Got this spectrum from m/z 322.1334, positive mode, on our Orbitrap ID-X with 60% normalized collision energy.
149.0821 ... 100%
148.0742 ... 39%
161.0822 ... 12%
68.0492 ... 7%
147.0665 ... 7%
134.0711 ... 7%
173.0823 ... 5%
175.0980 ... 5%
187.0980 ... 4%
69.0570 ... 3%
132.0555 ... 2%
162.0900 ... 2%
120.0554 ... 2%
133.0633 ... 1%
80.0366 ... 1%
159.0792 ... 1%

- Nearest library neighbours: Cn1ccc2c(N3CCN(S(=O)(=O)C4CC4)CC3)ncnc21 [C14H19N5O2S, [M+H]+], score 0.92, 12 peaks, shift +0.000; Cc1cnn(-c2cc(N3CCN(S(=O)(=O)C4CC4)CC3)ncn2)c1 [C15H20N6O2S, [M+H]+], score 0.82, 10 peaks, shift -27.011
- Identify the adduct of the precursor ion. [M+H]+
- Formula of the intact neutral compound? C14H19N5O2S
- Can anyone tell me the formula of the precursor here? C14H20N5O2S+
- What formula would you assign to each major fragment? 161.0822 C8H9N4+, 149.0821 C7H9N4+, 148.0742 C7H8N4+
- What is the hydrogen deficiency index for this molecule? 8
- Connectivity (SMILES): Cc1cc2c(N3CCN(S(=O)(=O)C4CC4)CC3)nccn2n1
